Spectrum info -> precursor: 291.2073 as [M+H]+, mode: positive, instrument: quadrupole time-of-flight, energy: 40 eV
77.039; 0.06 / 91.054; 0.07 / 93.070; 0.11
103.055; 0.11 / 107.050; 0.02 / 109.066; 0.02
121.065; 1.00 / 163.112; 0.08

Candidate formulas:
C14H27FN2O3 (-1.9 ppm), C17H26N2O2 (+2.1 ppm), C15H31O3P (-3.6 ppm), C16H31ClO2 (-4.3 ppm), C10H23FN8O (+7.4 ppm); 8 CHNOPSFCl formulas within 10 ppm
What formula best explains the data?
C17H26N2O2
Annotate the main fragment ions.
163.112 C11H15O+; 121.065 C8H9O+; 103.055 C8H7+; 93.070 C7H9+; 91.054 C7H7+; 77.039 C6H5+
Seeing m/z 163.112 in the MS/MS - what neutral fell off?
C6H12N2O
Candidate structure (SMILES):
CCCOc1cccc(CCNC(=O)NC2CC(C)C2)c1
